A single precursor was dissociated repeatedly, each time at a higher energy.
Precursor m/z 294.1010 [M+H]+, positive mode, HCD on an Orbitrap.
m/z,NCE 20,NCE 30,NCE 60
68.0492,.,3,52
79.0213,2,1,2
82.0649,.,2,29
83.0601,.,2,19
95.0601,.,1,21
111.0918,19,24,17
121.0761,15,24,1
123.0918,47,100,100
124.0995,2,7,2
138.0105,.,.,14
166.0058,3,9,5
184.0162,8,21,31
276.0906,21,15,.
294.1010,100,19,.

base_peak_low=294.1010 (C14H17ClN3O2+); base_peak_high=123.0918 (C7H11N2+)
What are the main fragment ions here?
276.0906 C14H15ClN3O+, 184.0162 C8H7ClNO2+, 138.0105 C7H5ClN+, 123.0918 C7H11N2+, 121.0761 C7H9N2+, 111.0918 C6H11N2+, 95.0601 C5H7N2+, 83.0601 C4H7N2+
Formula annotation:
C14H16ClN3O2
Structure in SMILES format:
CCc1nn(C)cc1CNc1ccc(Cl)c(C(=O)O)c1
